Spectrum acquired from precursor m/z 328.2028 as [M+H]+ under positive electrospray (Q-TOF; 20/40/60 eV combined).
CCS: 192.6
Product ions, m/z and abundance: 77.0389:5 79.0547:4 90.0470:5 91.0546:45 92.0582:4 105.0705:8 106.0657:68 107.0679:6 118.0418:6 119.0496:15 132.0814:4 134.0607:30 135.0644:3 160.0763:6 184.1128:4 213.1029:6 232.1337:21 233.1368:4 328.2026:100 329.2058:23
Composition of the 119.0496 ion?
C8H7O+
Precursor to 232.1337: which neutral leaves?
C5H8N2
What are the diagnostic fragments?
91.0546 = benzyl/tropylium; 77.0389 = phenyl
From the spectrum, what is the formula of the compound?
C19H25N3O2
Anyone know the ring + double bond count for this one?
9
Which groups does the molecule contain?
amide; benzene ring; pyrazole
Which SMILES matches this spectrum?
Cc1cc(C)n(Cc2ccc(C(=O)NC3COCC3(C)C)cc2)n1
